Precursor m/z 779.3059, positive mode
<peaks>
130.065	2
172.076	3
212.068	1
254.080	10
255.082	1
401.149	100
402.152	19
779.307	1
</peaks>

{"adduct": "[2M+Na]+", "formula": "C22H22N2O4", "smiles": "CC(=O)N1C=Cc2ccccc2C1CC(=O)NC(Cc1ccccc1)C(=O)O", "name": "2-[2-(2-acetyl-1,2-dihydroisoquinolin-1-yl)acetamido]-3-phenylpropanoic acid", "instrument": "Bruker timsTOF Pro 2", "collision_energy": "stepped 20/40/60 eV", "ccs": "280.1"}
